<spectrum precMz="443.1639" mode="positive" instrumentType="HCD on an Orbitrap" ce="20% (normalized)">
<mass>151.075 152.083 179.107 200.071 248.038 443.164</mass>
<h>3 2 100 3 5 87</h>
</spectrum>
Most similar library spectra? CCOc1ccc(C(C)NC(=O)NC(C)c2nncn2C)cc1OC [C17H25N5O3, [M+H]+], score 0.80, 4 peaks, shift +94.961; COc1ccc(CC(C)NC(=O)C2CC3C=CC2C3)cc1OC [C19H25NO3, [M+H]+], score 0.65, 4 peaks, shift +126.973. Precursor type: [M+H]+. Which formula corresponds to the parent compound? C23H26N2O5S. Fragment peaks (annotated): 248.038 C12H10NO3S+; 179.107 C11H15O2+. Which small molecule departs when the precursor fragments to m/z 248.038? C11H17NO2. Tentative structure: O=S(=O)(NC(C)Cc1ccc(OC)c(OC)c1)c1cc2c3c(c1)c(C)cc(=O)n3CC2.
